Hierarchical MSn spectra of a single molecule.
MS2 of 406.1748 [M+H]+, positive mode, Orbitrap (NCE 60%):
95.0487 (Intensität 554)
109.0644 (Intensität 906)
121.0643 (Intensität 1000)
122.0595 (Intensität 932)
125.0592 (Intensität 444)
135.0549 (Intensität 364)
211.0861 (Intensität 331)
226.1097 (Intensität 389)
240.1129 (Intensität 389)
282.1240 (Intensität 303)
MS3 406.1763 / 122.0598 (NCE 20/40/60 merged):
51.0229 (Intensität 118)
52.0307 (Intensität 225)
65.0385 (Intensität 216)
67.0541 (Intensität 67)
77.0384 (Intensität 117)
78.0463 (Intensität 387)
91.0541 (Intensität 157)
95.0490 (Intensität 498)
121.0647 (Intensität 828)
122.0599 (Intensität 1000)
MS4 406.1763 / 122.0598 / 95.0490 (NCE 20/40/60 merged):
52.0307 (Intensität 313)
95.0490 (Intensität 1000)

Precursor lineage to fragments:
C23H24N3O4+, minus C16H16N2O3 gives C7H8NO+, minus CHN gives C6H7O+
What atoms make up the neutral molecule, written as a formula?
C23H23N3O4
Structure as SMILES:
COc1ccc(OCC(=O)Nc2c(C#N)c(C)c(C)n2-c2ccc(OC)cc2)cc1
